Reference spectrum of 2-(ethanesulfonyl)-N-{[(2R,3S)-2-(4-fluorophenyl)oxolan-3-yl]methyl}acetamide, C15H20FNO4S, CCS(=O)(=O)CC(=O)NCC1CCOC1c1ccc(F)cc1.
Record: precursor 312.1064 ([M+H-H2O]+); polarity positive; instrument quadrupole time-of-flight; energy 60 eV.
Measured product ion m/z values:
67.041:5 95.030:6 109.045:10 109.048:5 112.079:5 128.064:5 133.046:15 136.055:3 143.075:6 145.045:8 146.053:100 147.049:6 147.063:10 159.065:3 160.066:7 161.075:6 163.081:4 176.086:5 183.063:5
